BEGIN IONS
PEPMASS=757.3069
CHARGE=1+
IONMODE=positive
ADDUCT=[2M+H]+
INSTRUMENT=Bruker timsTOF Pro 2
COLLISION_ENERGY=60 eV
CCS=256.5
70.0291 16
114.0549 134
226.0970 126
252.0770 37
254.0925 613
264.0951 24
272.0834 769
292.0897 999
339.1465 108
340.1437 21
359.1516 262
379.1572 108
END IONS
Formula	C18H20F2N4O3
Fragments	292.0897 C14H12F2N3O2+, 272.0834 C14H11FN3O2+, 254.0925 C14H12N3O2+
Rdbe	10
Name	3-(difluoromethyl)-1-methyl-N-[4-methyl-3-(morpholine-4-carbonyl)phenyl]-1H-pyrazole-4-carboxamide
Smiles	Cc1ccc(NC(=O)c2cn(C)nc2C(F)F)cc1C(=O)N1CCOCC1
